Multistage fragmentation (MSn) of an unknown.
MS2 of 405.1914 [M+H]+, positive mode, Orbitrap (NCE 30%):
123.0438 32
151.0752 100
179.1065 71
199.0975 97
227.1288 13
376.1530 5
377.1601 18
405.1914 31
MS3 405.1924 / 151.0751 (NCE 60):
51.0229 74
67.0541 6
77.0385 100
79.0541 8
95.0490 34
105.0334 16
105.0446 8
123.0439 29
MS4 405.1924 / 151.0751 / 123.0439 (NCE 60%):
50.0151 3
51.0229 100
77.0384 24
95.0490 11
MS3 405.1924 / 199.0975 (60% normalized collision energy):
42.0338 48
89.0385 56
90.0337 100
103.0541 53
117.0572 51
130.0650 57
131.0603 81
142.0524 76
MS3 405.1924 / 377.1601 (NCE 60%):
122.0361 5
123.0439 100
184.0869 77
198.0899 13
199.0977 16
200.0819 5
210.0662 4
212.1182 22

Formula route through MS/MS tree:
C23H25N4O3+, minus C14H14N4O gives C9H11O2+, minus C2H4 gives C7H7O2+
C23H25N4O3+, minus C12H14O3 gives C11H11N4+
C23H25N4O3+, minus C2H4 gives C21H21N4O3+
Question: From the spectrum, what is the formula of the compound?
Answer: C23H24N4O3
Question: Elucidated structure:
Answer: CCOc1ccc(Cc2nc(-c3cccc(-c4ccnn4C)c3)no2)cc1OCC
Question: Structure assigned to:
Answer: 5-[(3,4-DIETHOXYPHENYL)METHYL]-3-[3-(1-METHYL-1H-PYRAZOL-5-YL)PHENYL]-1,2,4-OXADIAZOLE
